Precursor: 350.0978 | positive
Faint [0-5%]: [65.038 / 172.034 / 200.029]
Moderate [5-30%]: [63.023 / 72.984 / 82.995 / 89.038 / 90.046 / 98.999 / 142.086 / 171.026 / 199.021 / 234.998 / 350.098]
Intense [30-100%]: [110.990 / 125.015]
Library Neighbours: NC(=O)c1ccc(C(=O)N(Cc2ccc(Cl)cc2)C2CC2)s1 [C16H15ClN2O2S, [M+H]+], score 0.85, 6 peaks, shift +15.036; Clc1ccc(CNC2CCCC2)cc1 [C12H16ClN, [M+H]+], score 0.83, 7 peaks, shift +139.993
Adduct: [M+H]+
Neutral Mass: 349.0903
Formula: C18H20ClNO2S
Fragments: 142.086 C7H12NO2+; 125.015 C7H6Cl+; 110.990 C5H3OS+; 90.046 C7H6+; 89.038 C7H5+; 82.995 C4H3S+; 63.023 C5H3+
Diagnostic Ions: 125.015 = chlorobenzyl
Smiles: O=C(c1ccsc1)N1CCC(COCc2ccc(Cl)cc2)CC1
Instrument: Orbitrap ID-X, MSn scans merged into one pseudo-MS2
Collision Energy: merged NCE 20/30/40/60
